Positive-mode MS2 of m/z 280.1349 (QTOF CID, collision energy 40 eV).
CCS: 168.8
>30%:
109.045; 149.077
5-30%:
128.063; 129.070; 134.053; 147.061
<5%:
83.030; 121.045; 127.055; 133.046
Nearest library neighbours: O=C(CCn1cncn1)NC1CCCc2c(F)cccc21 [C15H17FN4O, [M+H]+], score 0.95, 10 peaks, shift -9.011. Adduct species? [M+H]+. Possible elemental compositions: C15H18FNO3 (+2.0 ppm), C12H23Cl2N3 (+2.6 ppm), C13H20F3NS (+2.8 ppm), C10H18F5NO2 (+6.6 ppm); 17 CHNOPSFCl formulas within 10 ppm. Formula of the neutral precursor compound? C15H18FNO3. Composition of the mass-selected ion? C15H19FNO3+. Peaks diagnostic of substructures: 109.045 = fluorobenzyl. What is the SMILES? O=C(NC1CC(c2ccccc2F)C1)C1(O)CCOC1. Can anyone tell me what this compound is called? 3-hydroxy-N-[(1r,3r)-3-(2-fluorophenyl)cyclobutyl]oxolane-3-carboxamide.
